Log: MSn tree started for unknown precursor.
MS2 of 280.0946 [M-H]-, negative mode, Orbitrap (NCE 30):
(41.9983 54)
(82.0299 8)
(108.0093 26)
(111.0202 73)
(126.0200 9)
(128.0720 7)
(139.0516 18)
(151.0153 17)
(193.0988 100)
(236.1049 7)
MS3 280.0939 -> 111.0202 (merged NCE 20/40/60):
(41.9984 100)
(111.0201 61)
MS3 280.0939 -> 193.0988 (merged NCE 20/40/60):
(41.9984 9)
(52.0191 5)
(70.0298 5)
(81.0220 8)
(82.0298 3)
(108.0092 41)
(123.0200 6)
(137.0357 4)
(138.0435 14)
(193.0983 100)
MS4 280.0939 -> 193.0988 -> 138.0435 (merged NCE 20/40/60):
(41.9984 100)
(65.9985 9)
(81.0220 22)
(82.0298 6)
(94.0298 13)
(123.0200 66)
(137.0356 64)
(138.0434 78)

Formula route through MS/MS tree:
C12H14N3O5- -(C8H11NO3)-> C4H3N2O2-
Q: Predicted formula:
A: C12H15N3O5
Q: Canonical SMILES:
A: O=C(O)CN(CC1CC1)C(=O)Cn1ccc(=O)[nH]c1=O
